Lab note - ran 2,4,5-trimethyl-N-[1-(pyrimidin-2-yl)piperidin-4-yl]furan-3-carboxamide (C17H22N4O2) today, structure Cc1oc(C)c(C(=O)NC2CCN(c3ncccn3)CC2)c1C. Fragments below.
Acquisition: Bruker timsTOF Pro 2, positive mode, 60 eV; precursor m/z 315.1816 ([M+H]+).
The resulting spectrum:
Product m/z  INTENSITY
67.0550      6
79.0298      9
79.0550      6
81.0455      3
81.0705      7
95.0502      28
106.0401     3
108.0563     26
109.0652     34
134.0720     19
137.0604     100
CCS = 175.3
